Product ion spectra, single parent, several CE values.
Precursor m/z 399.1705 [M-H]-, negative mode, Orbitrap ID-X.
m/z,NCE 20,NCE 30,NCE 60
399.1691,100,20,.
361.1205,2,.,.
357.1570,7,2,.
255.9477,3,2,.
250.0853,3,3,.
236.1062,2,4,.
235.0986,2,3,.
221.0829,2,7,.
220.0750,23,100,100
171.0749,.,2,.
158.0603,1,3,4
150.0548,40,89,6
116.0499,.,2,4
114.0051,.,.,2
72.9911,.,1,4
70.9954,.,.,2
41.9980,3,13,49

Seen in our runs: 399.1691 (C25H23N2O3-) tops the low-energy scan, 220.0750 (C15H10NO-) tops the high-energy scan.
Question: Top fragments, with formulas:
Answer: 220.0750 C15H10NO-; 150.0548 C8H8NO2-; 41.9980 CNO-
Question: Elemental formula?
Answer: C25H24N2O3
Question: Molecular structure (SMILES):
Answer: COc1ccc(C(=O)NCC(c2ccc(OC)cc2)c2c[nH]c3ccccc23)cc1
